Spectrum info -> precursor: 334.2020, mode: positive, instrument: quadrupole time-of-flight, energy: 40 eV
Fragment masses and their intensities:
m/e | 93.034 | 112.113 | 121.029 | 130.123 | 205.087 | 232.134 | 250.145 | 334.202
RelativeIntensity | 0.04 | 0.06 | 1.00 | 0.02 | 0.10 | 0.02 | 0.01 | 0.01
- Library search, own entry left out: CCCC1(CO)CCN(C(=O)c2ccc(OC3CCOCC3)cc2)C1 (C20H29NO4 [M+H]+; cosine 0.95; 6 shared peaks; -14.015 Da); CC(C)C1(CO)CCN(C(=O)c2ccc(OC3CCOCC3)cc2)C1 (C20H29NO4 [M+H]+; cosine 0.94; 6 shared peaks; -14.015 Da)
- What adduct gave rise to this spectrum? [M+H]+
- What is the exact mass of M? 333.1940
- Candidate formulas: C19H27NO4 (+2.1 ppm), C17H24FN5O (-5.3 ppm), C14H27F4NO3 (+6.1 ppm), C12H24FN7O3 (+6.8 ppm), C16H31NO4S (-8.0 ppm); 20 CHNOPSFCl formulas within 10 ppm
- Based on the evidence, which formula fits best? C19H27NO4
- Formula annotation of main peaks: 205.087 C12H13O3+; 121.029 C7H5O2+; 112.113 C7H14N+
- Functional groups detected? amide, alcohol, benzene ring, piperidine
- Substance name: 3,3-dimethyl-1-[4-(oxan-4-yloxy)benzoyl]piperidin-4-ol
- Structure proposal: CC1(C)CN(C(=O)c2ccc(OC3CCOCC3)cc2)CCC1O
